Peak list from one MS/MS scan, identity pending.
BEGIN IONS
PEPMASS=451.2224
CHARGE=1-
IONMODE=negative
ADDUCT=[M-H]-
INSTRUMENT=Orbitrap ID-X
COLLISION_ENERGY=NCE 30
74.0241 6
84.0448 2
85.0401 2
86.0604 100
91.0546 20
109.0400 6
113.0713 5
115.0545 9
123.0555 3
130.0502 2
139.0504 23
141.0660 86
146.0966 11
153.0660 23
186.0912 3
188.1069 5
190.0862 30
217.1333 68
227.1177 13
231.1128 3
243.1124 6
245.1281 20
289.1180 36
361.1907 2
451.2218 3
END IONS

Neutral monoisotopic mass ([M-H]-): 451.2224 + 1.0073 = 452.2297 Da
For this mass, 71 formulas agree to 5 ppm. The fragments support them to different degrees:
C19H29FN8O4 +0.2 ppm, 100%
C20H33N6O4P -0.9 ppm, 100%
C26H32N2O5 -3.2 ppm, 100%
Tied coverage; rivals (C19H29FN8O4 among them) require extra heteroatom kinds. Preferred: C26H32N2O5, -3.2 ppm, RDBE 12.
Product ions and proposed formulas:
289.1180 C15H17N2O4-, loss of C11H14O
217.1333 C13H17N2O-, loss of C13H14O4
190.0862 C11H12NO2-, loss of C15H19NO3
153.0660 C7H9N2O2-, loss of C19H22O3
141.0660 C6H9N2O2-, loss of C20H22O3
139.0504 C6H7N2O2-, loss of C20H24O3
86.0604 C4H8NO-, loss of C22H23NO4
Fragmentation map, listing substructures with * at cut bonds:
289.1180 *C(=O)C(CCc1ccccc1)NC(C)C(=O)N(*)CC(=O)O
217.1333 *CN(C(=O)C(C)N*)C1Cc2ccccc2C1
190.0862 *N(CC(=O)O)C1Cc2ccccc2C1
Likely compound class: Peptoid-peptide hybrids
Compound: Delapril. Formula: C26H32N2O5. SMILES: c1ccc2c(c1)CC(N(CC(=O)O)C(=O)C(C)NC(CCc1ccccc1)C(=O)OCC)C2.
